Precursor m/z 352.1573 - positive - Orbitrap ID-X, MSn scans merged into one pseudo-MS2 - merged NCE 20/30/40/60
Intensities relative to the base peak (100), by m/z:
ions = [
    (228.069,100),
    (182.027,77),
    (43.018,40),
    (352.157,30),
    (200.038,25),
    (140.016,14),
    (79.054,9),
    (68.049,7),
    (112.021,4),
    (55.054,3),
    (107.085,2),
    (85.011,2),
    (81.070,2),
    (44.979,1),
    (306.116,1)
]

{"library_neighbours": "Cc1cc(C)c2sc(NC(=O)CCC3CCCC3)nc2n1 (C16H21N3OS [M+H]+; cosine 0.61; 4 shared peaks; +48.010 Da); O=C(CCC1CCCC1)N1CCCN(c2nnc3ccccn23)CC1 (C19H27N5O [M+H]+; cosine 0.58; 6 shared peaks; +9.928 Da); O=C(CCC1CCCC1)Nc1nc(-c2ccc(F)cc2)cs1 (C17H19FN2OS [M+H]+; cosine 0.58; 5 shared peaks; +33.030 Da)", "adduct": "[M+H]+", "neutral_mass": "351.1504", "candidate_formulas": "C21H22ClN3 (-0.6 ppm), C18H25NO4S (-1.2 ppm), C11H19F6N5O (+1.8 ppm), C10H25Cl2F2N7 (-4.6 ppm); 28 CHNOPSFCl formulas within 5 ppm", "formula": "C18H25NO4S", "precursor_ion": "C18H26NO4S+", "fragments": "228.069 C10H14NO3S+, 182.027 C8H8NO2S+, 43.018 C2H3O+", "rdbe": "7", "smiles": "c1(C)c(C(C)=O)sc(NC(=O)CCC2CCCC2)c1C(=O)OCC"}
